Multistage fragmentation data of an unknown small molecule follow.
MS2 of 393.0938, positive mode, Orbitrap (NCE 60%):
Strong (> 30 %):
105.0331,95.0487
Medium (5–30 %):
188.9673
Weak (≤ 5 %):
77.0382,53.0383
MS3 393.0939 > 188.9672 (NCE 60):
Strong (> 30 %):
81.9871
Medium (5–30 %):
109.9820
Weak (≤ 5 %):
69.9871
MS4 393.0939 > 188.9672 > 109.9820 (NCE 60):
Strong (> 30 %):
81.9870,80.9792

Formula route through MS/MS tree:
C18H21N2O4S2+ -(C12H16N2O)-> C6H5O3S2+ -(CH3O2S)-> C5H2OS+
- What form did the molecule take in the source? [M+H]+
- Molecular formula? C18H20N2O4S2
- Can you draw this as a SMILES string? CS(=O)(=O)c1csc(C(=O)N2CCC(NC(=O)c3ccccc3)CC2)c1
